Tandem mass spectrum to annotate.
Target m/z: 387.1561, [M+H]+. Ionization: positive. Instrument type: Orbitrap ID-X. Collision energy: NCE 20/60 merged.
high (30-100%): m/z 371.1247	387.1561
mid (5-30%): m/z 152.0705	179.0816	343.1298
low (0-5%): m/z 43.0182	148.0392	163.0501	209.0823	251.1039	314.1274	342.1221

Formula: C21H18N6O2
Smiles: COc1ccc(-c2nc3c4cnn(-c5ccccc5C)c4ncn3n2)cc1OC
